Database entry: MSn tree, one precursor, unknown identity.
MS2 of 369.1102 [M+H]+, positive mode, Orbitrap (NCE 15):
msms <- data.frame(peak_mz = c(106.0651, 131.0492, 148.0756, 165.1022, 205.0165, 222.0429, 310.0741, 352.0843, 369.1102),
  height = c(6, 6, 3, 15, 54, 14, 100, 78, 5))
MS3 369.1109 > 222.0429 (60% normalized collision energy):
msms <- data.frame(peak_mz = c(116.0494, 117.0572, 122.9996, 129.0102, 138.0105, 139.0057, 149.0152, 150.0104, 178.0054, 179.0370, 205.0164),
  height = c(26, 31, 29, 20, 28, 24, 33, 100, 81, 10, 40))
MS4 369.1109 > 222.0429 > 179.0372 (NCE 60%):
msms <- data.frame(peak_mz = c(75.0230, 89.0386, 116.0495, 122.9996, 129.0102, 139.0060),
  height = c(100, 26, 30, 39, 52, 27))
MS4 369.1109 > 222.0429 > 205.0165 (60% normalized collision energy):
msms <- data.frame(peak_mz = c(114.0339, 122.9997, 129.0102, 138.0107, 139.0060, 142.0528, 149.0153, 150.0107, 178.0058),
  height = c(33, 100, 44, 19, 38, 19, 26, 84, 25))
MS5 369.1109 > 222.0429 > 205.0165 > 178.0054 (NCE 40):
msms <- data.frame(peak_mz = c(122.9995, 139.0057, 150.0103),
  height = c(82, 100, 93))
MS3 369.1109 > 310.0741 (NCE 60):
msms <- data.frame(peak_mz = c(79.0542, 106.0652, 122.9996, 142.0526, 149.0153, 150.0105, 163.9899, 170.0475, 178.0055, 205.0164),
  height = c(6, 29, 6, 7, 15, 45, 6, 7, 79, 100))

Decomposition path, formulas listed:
C19H18ClN4O2+ -(C9H9NO)-> C10H9ClN3O+ -(CHNO)-> C9H8ClN2+
C19H18ClN4O2+ -(C9H9NO)-> C10H9ClN3O+ -(H3N)-> C10H6ClN2O+ -(CHN)-> C9H5ClNO+
C19H18ClN4O2+ -(C2H5NO)-> C17H13ClN3O+
1. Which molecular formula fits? C19H17ClN4O2
2. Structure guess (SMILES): NC(=O)CC(NC(=O)c1cn[nH]c1-c1ccccc1Cl)c1ccccc1
